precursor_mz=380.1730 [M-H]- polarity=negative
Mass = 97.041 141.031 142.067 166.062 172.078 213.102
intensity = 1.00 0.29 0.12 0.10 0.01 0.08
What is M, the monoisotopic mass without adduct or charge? 381.1801
Candidate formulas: C20H23N5O3 (+0.5 ppm), C18H28N3O4P (-3.8 ppm), C21H21F2N5 (+9.9 ppm); 60 CHNOPSFCl formulas within 10 ppm
Formula: C20H23N5O3
2D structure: Cc1nn(-c2ccccc2)c(C)c1C1COCCN1C(=O)c1cn(C)c(=O)[nH]1
Instrument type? Bruker timsTOF Pro 2
Collision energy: 40 eV
CCS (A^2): 196.5
